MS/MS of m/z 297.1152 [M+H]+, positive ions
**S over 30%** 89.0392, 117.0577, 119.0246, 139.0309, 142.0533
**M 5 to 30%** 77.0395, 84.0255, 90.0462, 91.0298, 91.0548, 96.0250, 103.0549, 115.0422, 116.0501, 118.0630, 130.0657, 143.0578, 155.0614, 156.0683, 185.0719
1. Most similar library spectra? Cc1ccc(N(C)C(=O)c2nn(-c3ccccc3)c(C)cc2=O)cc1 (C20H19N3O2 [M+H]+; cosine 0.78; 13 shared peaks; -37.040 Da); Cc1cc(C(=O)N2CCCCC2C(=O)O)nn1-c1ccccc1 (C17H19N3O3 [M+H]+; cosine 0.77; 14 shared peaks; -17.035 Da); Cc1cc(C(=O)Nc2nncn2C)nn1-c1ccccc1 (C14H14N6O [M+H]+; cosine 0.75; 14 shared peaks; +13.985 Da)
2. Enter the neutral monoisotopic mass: 296.1073
3. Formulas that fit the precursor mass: C16H13FN4O (+2.0 ppm), C10H15F3N4O3 (-5.7 ppm), C11H22ClN2O3P (+7.7 ppm), C13H23ClFO2P (-9.8 ppm); 36 CHNOPSFCl formulas within 10 ppm
4. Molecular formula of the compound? C16H13FN4O
5. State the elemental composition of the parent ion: C16H14FN4O+
6. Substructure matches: amide, benzene ring, pyridine, pyrazole, aryl fluoride
7. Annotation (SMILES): Cc1cc(C(=O)Nc2ccc(F)nc2)nn1-c1ccccc1
8. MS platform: Bruker timsTOF Pro 2
9. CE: 60 eV
10. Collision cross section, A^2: 174.7
